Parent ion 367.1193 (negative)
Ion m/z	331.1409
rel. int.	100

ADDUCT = [M+Cl]-
FORMULA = C17H16N8
FRAGMENTS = 331.1409 C17H15N8-
SMILES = c1cc(Nc2cc(C3CC3)[nH]n2)nc(Nc2ccc3nc[nH]c3c2)n1
INSTRUMENT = Orbitrap ID-X
COLLISION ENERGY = NCE 20%
